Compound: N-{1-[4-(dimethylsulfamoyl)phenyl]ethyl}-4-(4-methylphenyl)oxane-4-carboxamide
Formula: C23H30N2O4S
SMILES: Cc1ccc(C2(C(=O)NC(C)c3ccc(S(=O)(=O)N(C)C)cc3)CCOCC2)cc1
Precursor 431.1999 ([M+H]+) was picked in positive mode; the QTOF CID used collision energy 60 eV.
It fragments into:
91.0546 Th / 17 [C7H7+], 103.0548 Th / 8 [C8H7+], 105.0704 Th / 73 [C8H9+], 115.0547 Th / 11 [C9H7+], 117.0702 Th / 82 [C9H9+]
119.0861 Th / 49 [C9H11+], 129.0702 Th / 6 [C10H9+], 130.0778 Th / 10 [C10H10+], 131.0858 Th / 35 [C10H11+], 132.0837 Th / 10
133.0889 Th / 19 [C9H11N+], 142.0781 Th / 18 [C11H10+], 145.1016 Th / 42 [C11H13+], 146.0998 Th / 10, 148.1123 Th / 100 [C10H14N+]
157.1017 Th / 11 [C12H13+]
CCS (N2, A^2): 205.3
